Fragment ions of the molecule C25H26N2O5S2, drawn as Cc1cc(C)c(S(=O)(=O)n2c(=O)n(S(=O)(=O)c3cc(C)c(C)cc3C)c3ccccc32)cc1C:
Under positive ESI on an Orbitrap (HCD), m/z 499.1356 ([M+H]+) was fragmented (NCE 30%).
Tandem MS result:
strong (>30%): 119.0852 [C9H11+] 137.0958 147.0914 183.0474 [C9H11O2S+]
medium (5-30%): 183.1241
weak (<5%): 91.0539 169.0968
